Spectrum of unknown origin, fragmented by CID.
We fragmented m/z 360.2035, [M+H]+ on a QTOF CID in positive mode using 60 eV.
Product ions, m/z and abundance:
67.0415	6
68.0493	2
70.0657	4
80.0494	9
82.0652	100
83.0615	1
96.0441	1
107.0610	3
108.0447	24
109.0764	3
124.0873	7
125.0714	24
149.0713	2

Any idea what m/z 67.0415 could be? C4H5N+
Which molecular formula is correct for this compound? C18H25N5O3
Rings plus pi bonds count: 9
Which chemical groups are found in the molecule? amide; tertiary amine; pyridine; pyrrolidine
Identify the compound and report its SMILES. CCCc1nc(CN2CCC(Oc3ccnc(CNC(C)=O)c3)C2)no1
Library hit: N-{[4-({1-[(5-propyl-1,2,4-oxadiazol-3-yl)methyl]pyrrolidin-3-yl}oxy)pyridin-2-yl]methyl}acetamide
